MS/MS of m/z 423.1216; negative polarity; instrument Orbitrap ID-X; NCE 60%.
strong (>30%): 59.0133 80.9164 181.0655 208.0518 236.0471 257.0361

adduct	[M-H]-
neutral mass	424.1289
formula	C21H25ClO7
rdbe	9
smiles	CCOc1ccc(Cc2cc(C3(O)OC(CO)C(O)C(O)C3O)ccc2Cl)cc1
name	Dapagliflozin impurity
